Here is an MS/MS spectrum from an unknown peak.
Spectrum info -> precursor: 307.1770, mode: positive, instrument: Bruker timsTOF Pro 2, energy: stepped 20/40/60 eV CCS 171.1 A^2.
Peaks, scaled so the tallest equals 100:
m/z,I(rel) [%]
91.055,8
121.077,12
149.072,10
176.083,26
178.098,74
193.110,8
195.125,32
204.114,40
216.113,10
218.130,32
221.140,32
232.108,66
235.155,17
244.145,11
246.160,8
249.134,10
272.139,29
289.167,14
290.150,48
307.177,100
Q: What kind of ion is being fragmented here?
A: [M+H]+
Q: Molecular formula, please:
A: C15H22N4O3
Q: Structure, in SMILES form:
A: C=CCOC(C)C(=O)N1CCCC(c2cc(C(N)=O)[nH]n2)C1
